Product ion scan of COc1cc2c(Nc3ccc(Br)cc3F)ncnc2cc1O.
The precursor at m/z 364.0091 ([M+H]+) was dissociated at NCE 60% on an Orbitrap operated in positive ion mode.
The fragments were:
Dominant [> 30 %]: m/z 272.9896; 328.9791 [C14H8BrN3O2+]
Intermediate [5–30 %]: m/z 245.9787; 299.9767 [C13H7BrN3O+]; 300.9844; 250.0609 [C14H8N3O2+]; 222.0661; 271.9818; 266.0923 [C15H12N3O2+]; 329.9868 [C14H9BrN3O2+]; 364.0086 [C15H12BrFN3O2+]; 270.0673 [C14H9FN3O2+]; 347.9773 [C14H8BrFN3O2+]; 284.0832 [C15H11FN3O2+]; 242.0722 [C13H9FN3O+]; 265.0845 [C15H11N3O2+]
Minor [≤ 5 %]: m/z 348.9853 [C14H9BrFN3O2+]; 301.9925 [C13H9BrN3O+]; 319.9827 [C13H8BrFN3O+]
